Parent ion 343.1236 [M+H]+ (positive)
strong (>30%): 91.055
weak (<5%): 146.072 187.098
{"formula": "C17H18N4O2S", "fragments": "91.055 C7H7+", "diagnostic_ions": "91.055 = benzyl/tropylium", "rdbe": "11", "smiles": "N#Cc1ccnc(N2CCN(S(=O)(=O)Cc3ccccc3)CC2)c1", "instrument": "Bruker timsTOF Pro 2", "collision_energy": "40 eV"}
